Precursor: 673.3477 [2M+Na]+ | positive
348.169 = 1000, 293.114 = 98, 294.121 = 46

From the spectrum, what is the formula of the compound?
C19H23N3O2
Peak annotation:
348.169 C19H23N3NaO2+, 294.121 C15H17N3NaO2+
Write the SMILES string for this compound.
n12ncc(C(=O)NCc3ccccc3OCC3CC3)c1CCCC2
Compound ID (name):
N-{[2-(cyclopropylmethoxy)phenyl]methyl}-4H,5H,6H,7H-pyrazolo[1,5-a]pyridine-3-carboxamide
Which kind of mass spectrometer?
Bruker timsTOF Pro 2
CE:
60 eV
Collision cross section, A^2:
252.3
